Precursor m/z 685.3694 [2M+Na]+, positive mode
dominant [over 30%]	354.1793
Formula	C18H25N3O3
Fragments	354.1793 C18H25N3NaO3+
Instrument	Bruker timsTOF Pro 2
Collision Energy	40 eV
Ccs	256.4
